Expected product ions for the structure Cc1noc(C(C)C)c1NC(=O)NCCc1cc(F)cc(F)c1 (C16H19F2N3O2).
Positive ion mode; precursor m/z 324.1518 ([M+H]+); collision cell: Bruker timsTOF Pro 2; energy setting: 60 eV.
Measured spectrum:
M, 5-30%: 69.071	72.081	75.023 [C6H3+]	77.039	79.055	82.066 [C5H8N+]	95.029 [C6H4F+]	96.081 [C6H10N+]	97.041	106.065 [C7H8N+]	109.052 [C6H7NO+]	114.092	125.072	141.052 [C8H7F2+] | S, 30-100%: 80.050	81.058 [C5H7N+]	86.097	101.039 [C8H5+]	121.045 [C8H6F+]	124.076 [C7H10NO+]
Ion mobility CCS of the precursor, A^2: 175.4
